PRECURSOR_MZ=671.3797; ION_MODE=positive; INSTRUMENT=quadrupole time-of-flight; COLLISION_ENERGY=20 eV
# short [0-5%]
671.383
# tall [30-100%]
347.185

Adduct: [2M+Na]+
Formula: C19H24N4O
Precursor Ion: C38H48N8NaO2+
Fragments: 347.185 C19H24N4NaO+
